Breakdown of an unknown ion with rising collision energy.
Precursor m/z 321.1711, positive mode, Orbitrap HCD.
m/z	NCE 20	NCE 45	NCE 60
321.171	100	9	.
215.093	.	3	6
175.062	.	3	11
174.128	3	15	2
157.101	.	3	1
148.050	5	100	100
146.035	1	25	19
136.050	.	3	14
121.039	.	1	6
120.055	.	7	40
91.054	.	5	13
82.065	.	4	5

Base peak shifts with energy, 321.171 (C19H21N4O+) first, then 148.050 (C7H6N3O+) at the top of the ramp.
1. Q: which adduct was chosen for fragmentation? [M+H]+
2. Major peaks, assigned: 175.062 C8H7N4O+, 174.128 C12H16N+, 148.050 C7H6N3O+, 146.035 C7H4N3O+, 120.055 C6H6N3+, 91.054 C7H7+
3. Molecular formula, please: C19H20N4O
4. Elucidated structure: CC1CN(C(=O)c2cnc3nc[nH]c3c2)CCC1c1ccccc1
5. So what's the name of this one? 1-{3H-imidazo[4,5-b]pyridine-6-carbonyl}-3-methyl-4-phenylpiperidine
